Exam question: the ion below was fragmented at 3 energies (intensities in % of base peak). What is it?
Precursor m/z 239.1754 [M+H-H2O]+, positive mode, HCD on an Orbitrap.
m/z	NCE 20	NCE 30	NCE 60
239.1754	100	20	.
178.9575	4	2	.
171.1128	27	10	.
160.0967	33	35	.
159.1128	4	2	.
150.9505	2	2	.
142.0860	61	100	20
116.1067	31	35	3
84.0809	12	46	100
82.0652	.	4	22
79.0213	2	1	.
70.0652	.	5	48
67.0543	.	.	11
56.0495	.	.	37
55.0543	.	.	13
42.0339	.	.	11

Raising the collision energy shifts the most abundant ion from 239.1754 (C13H23N2O2+) to 84.0809 (C5H10N+).
Fragments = 171.1128 C8H15N2O2+, 142.0860 C7H12NO2+, 116.1067 C6H14NO+, 84.0809 C5H10N+, 82.0652 C5H8N+, 70.0652 C4H8N+, 67.0543 C5H7+, 56.0495 C3H6N+
Formula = C13H24N2O3
Smiles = COC1CCCN(C(=O)NCCC2(O)CCC2)C1
